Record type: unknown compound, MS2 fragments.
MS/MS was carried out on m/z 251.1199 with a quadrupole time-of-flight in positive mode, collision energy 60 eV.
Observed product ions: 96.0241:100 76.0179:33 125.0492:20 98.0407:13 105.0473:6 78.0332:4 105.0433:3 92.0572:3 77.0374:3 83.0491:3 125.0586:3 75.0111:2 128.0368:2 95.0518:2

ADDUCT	[M+H-H2O]+
NEUTRAL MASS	268.1223
FRAGMENTS	125.0492 C6H6FN2+, 98.0407 C5H5FN+, 96.0241 C5H3FN+, 78.0332 C5H4N+, 76.0179 C5H2N+
FORMULA	C13H17FN2O3
RDBE	6
GROUPS	carboxylic acid; aniline nitrogen; pyridine; aryl fluoride
SMILES	O=C(O)C(CNc1ncccc1F)C1CCOCC1
